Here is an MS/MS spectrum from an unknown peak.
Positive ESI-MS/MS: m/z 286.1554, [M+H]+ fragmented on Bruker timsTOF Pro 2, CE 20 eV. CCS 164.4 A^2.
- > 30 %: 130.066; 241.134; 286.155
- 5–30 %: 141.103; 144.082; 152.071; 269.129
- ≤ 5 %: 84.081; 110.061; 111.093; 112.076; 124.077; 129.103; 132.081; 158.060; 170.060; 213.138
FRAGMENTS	269.129 C16H17N2O2+, 241.134 C15H17N2O+, 152.071 C8H10NO2+, 141.103 C7H13N2O+, 130.066 C9H8N+
FORMULA	C16H19N3O2
RDBE	9
SMILES	NC(=O)C1CCCN(C(=O)Cn2ccc3ccccc32)C1
